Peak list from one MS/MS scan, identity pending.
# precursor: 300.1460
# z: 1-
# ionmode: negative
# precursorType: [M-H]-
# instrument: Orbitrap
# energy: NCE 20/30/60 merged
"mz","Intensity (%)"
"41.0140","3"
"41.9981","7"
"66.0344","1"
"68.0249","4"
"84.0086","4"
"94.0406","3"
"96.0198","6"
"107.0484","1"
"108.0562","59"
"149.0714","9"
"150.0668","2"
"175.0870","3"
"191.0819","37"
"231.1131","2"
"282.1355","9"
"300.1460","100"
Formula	C15H19N5O2
Smiles	CCc1cnccc1C(=O)NCC1CCC(c2ncn[nH]2)O1
